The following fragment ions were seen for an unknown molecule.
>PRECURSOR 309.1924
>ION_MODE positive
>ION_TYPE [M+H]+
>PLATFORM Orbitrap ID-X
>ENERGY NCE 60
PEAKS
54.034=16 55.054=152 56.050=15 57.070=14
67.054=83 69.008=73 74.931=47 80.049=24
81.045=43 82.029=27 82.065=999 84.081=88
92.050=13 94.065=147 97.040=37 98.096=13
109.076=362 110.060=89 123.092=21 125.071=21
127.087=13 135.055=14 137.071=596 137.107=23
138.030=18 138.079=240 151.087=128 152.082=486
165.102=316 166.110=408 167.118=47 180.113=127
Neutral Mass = 308.1848
Precursor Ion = C15H25N4O3+
Formula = C15H24N4O3
Groups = urea, piperidine
Smiles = CCNC(=O)N1CCCCC1c1nnc(C2CCOCC2)o1
